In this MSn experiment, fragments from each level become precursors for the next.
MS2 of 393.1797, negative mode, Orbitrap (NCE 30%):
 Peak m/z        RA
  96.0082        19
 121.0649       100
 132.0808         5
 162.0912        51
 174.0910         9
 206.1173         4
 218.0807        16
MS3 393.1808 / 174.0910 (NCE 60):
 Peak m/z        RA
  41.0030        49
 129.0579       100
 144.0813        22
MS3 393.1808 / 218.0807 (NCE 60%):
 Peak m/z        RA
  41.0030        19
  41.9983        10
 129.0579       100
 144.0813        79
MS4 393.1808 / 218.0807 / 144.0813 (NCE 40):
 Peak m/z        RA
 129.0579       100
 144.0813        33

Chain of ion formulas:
C23H25N2O4-, minus C12H13NO3 gives C11H12NO-
C23H25N2O4-, minus C11H13NO gives C12H12NO3-, minus C2H2O3 gives C10H10N-
1. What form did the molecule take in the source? [M-H]-
2. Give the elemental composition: C23H26N2O4
3. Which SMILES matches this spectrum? CCOC(=O)C(Cc1c[nH]c2ccccc12)NC(=O)COc1ccc(CC)cc1
